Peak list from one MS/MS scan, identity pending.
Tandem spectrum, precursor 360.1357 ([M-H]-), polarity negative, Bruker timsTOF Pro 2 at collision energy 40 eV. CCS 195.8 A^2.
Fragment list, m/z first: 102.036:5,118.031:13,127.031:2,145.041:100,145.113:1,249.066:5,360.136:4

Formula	C21H19N3O3
Smiles	O=C(NC1CC2(CCC2)Oc2ccccc21)c1n[nH]c(=O)c2ccccc12
